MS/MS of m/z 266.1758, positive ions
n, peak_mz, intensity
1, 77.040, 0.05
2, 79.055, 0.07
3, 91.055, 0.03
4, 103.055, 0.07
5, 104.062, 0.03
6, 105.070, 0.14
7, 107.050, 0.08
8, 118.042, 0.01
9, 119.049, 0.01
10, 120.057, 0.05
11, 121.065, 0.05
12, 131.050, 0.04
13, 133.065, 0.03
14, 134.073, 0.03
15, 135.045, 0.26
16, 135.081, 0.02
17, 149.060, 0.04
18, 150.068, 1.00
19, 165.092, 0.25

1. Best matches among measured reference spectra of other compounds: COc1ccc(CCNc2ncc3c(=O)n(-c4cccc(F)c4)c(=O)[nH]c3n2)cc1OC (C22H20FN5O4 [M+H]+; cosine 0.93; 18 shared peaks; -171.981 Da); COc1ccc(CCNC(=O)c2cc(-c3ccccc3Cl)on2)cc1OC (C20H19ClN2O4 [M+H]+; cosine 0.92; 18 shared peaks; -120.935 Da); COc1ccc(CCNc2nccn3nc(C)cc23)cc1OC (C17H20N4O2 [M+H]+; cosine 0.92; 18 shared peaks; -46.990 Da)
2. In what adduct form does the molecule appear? [M+H]+
3. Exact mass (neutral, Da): 265.1678
4. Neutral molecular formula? C15H23NO3
5. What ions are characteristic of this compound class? 77.040 = phenyl
6. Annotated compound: [1-({[1-(2,3-dimethoxyphenyl)ethyl]amino}methyl)cyclopropyl]methanol
7. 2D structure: COc1cccc(C(C)NCC2(CO)CC2)c1OC
8. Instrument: Bruker timsTOF Pro 2
9. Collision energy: 40 eV
10. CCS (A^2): 161.7
